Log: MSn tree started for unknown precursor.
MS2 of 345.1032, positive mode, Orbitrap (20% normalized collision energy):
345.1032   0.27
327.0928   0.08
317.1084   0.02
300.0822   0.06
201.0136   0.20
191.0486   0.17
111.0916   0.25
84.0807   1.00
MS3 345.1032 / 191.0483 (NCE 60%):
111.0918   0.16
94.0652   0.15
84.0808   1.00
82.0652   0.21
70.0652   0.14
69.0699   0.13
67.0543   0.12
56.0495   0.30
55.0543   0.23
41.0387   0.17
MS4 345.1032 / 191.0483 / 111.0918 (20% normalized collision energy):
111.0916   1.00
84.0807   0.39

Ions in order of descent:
C15H22ClN2O3S+, minus C9H11Cl gives C6H11N2O3S+, minus O3S gives C6H11N2+
{"adduct": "[M+H]+", "formula": "C15H21ClN2O3S", "smiles": "CC(C)c1ccc(Cl)c(S(=O)(=O)NC2CCCCNC2=O)c1"}
